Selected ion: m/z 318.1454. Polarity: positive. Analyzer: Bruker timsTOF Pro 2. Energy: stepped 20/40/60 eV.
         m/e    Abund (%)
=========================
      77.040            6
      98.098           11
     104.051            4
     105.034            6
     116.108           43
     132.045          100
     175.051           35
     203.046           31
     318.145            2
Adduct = [M+H]+
Formula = C16H19N3O4
Smiles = CC1CN(C(=O)Cn2c(=O)[nH]c(=O)c3ccccc32)CCC1O
